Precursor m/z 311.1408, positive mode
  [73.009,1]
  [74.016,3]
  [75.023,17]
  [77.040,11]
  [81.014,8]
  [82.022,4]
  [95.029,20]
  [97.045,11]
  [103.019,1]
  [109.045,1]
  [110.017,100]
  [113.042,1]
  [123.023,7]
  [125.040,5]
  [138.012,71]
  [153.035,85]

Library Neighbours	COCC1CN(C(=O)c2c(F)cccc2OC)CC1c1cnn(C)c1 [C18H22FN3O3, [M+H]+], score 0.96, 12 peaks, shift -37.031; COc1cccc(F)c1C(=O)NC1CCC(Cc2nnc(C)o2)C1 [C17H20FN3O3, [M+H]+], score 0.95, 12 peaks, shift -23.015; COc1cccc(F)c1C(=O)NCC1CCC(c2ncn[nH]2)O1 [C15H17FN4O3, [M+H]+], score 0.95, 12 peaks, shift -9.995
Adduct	[M+H]+
Neutral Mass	310.1329
Candidate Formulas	C15H19FN2O4 (+2.1 ppm), C10H20ClFN6O2 (+4.8 ppm), C23H18O (-7.2 ppm), C6H18F4N8S (+7.7 ppm), C13H18F4N2O2 (+9.9 ppm); 38 CHNOPSFCl formulas within 10 ppm
Formula	C15H19FN2O4
Fragments	153.035 C8H6FO2+, 138.012 C7H3FO2+, 125.040 C7H6FO+, 110.017 C6H3FO+, 97.045 C6H6F+, 95.029 C6H4F+, 81.014 C5H2F+, 75.023 C6H3+
Groups	amide; alcohol; methoxy; benzene ring; piperidine; aryl fluoride
Name	2-[1-(2-fluoro-6-methoxybenzoyl)-3-hydroxypiperidin-3-yl]acetamide
Smiles	COc1cccc(F)c1C(=O)N1CCCC(O)(CC(N)=O)C1
Instrument	Bruker timsTOF Pro 2
Collision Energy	60 eV
Ccs	164.3
